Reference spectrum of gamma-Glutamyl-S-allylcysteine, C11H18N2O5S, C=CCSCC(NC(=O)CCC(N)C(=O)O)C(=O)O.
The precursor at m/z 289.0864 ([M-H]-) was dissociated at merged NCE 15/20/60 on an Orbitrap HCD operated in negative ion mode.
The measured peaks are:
5 to 30%: 86.0241 [C3H4NO2-],271.0749 [C11H15N2O4S-],160.0429 [C6H10NO2S-],127.0869 [C6H11N2O-] | over 30%: 128.0345 [C5H6NO3-],171.0766 [C7H11N2O3-],73.0111 [C3H5S-],289.0855 [C11H17N2O5S-]
